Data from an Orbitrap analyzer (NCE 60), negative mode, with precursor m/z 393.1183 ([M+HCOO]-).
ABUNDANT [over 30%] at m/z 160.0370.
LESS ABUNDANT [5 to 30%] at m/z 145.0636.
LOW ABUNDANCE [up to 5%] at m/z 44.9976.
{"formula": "C17H15F3N4O", "smiles": "Cc1nc2cc(NC(=O)Nc3cccc(C(F)(F)F)c3)ccc2n1C"}
